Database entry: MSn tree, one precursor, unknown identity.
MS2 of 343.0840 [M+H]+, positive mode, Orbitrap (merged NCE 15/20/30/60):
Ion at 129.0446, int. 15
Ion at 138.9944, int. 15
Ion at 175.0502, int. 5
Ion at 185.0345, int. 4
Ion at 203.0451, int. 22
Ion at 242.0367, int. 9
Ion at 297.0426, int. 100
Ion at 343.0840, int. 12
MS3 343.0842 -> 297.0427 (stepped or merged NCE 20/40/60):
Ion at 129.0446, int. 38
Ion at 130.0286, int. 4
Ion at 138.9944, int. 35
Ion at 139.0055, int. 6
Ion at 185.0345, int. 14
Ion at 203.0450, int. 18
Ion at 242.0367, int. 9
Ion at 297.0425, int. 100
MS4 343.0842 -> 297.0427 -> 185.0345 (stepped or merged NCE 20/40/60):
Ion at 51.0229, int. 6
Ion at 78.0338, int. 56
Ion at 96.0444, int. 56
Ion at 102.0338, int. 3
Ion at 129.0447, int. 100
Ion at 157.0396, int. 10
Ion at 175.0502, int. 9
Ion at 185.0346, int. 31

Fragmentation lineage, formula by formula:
C18H16ClN2O3+ -(C2H6O)-> C16H10ClN2O2+ -(C6H5Cl)-> C10H5N2O2+
{"formula": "C18H15ClN2O3", "smiles": "CCOC(=O)c1c(N)c(C(=O)c2ccc(Cl)cc2)n2ccccc12"}
